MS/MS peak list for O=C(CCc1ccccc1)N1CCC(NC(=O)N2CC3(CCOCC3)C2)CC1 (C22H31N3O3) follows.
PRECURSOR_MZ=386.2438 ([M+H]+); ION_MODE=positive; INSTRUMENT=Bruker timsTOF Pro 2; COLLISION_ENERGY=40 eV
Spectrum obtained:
81.0700:213[C6H9+] 84.0810:429[C5H10N+] 105.0707:463[C8H9+] 127.0875:999[C6H11N2O+] 128.1077:537[C7H14NO+] 154.0869:166[C8H12NO2+] 259.1444:349[C15H19N2O2+] 386.2439:97[C22H32N3O3+]
Collision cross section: 198.0
